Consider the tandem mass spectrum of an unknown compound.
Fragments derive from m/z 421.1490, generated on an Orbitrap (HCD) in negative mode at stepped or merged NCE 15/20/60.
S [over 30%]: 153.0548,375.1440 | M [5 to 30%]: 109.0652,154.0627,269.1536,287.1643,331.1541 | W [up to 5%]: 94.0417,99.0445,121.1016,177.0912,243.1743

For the [M+HCOO]- case the neutral comes to 421.1490 - 44.9982 = 376.1508 Da.
5 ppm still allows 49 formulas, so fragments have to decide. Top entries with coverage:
C14H25N4O6P -1.0 ppm, 100%
C15H25ClN4O5 -1.5 ppm, 100%
C20H24O7 -3.7 ppm, 100%
Fragment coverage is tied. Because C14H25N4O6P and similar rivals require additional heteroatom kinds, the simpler C20H24O7 is chosen (-3.7 ppm; RDBE 9).
The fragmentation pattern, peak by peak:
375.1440 C20H23O7-, loss of formic acid from the adduct (CH2O2)
331.1541 C19H23O5-, loss of C2H2O4
287.1643 C18H23O3-, loss of C3H2O6
153.0548 C8H9O3-, loss of C13H16O6
109.0652 C7H9O-, loss of C14H16O8
Observed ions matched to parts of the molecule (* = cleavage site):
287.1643 *C(C)=CC=CC1(C)OC(=O)C23CC=C(*)CCC2(O)C1CC3
153.0548 *OC(*)(C)C=CC=C(C)C(=O)O
Output: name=Demethoxydeacetoxypseudolaric acid b; formula=C20H24O7; smiles=CC(=CC=CC1(C)OC(=O)C23CC=C(C(=O)O)CCC2(O)C1CC3)C(=O)O
